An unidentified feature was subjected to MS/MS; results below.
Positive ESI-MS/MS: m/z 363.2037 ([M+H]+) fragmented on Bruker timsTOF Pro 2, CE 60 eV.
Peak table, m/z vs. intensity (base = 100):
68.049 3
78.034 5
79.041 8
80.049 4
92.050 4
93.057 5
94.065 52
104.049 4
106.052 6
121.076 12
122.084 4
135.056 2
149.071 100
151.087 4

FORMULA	C18H26N4O4
SMILES	C1CN(C(=O)c2ccc(N(C)C)nc2)CCCC1N(CC(=O)O)C(C)=O
NAME	2-(N-{1-[6-(dimethylamino)pyridine-3-carbonyl]azepan-4-yl}acetamido)acetic acid
